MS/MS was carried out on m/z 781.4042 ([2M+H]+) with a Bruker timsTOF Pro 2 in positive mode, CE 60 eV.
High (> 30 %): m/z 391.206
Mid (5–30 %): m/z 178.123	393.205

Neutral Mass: 390.1977
Formula: C21H30N2O3S
Fragments: 178.123 C11H16NO+
Smiles: CC(C(=O)N1CC2CC3CC(C2)CC1C3)c1ccc(S(=O)(=O)N(C)C)cc1
